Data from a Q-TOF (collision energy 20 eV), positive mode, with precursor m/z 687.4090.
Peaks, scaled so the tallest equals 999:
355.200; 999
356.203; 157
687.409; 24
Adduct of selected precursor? [2M+Na]+
Calc. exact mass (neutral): 332.2100
Molecular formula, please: C19H28N2O3
Fragment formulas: 355.200 C19H28N2NaO3+
